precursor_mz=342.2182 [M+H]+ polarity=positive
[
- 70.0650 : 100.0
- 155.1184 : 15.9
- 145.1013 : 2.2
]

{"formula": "C20H27N3O2", "diagnostic_ions": "70.0650 = pyrrolinium (proline/pyrrolidine immonium)", "smiles": "O=C(NC1CC1)C1CCCN1C(=O)NCCC1Cc2ccccc2C1", "instrument": "Bruker timsTOF Pro 2", "collision_energy": "40 eV", "ccs": "186.0"}
